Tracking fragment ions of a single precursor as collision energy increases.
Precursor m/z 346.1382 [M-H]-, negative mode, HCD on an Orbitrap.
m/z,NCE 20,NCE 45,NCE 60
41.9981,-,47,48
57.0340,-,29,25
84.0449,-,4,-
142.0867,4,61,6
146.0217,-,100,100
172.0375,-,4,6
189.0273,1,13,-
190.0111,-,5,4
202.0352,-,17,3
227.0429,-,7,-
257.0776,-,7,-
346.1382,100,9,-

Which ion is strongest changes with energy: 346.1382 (C15H19F3N3O3-) at the low end, 146.0217 (C6H3F3N-) at the high end.
{"formula": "C15H20F3N3O3", "smiles": "C(NC(=O)c1ccnc(C(F)(F)F)c1)C1(CO)COCC(C)N1C"}
